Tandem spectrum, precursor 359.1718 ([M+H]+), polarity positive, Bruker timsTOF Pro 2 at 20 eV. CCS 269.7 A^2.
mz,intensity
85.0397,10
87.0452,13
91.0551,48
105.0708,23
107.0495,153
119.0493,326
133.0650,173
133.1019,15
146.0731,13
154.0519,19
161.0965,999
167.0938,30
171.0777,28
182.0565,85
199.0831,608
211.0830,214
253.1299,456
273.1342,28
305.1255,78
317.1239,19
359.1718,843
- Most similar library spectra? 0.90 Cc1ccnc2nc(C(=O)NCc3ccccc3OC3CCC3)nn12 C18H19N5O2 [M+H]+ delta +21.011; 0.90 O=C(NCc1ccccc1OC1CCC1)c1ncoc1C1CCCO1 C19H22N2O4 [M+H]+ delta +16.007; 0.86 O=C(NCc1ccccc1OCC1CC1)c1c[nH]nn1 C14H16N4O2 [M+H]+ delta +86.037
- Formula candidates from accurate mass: C18H22N4O4 (+1.2 ppm), C12H24F2N4O6 (-5.2 ppm), C18H22F4N2O (-6.4 ppm); 67 CHNOPSFCl formulas within 10 ppm
- Anyone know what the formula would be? C18H22N4O4
- Peak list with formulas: 305.1255 C14H17N4O4+; 211.0830 C8H11N4O3+; 199.0831 C7H11N4O3+; 182.0565 C7H8N3O3+; 161.0965 C11H13O+; 133.0650 C9H9O+; 119.0493 C8H7O+; 107.0495 C7H7O+
- SMILES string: C(NC(=O)c1cn(C2COCC2O)nn1)c1ccccc1OCC1CC1
